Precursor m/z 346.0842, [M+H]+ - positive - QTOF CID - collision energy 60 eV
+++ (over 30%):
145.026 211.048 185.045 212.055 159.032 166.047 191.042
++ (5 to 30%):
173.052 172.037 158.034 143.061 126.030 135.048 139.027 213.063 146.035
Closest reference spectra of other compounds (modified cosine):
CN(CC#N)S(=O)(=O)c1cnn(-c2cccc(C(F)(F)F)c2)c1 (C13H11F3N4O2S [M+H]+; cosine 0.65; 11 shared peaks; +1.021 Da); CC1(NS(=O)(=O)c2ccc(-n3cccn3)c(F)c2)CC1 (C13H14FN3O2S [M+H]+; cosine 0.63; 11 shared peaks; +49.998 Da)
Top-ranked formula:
C14H14F3N3O2S
What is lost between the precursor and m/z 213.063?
C4H7NO2S
Output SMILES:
CC1(NS(=O)(=O)c2cnn(-c3cccc(C(F)(F)F)c3)c2)CC1
